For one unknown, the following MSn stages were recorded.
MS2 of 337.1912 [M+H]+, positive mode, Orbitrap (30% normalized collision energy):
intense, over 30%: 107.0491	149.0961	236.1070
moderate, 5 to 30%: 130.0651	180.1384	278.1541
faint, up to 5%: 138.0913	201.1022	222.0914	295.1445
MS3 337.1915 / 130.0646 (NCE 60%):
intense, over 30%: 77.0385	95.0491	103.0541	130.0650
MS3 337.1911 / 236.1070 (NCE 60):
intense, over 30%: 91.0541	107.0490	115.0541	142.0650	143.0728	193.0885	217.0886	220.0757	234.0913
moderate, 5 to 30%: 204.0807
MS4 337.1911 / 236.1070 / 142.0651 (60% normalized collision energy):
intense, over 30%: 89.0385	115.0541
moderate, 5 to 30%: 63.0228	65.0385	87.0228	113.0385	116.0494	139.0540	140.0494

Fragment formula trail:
C21H25N2O2+, minus C12H17NO2 gives C9H8N+
Which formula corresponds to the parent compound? C21H24N2O2
Proposed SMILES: CC(C)Oc1cccc(CN(C)C(=O)Cc2c[nH]c3ccccc23)c1
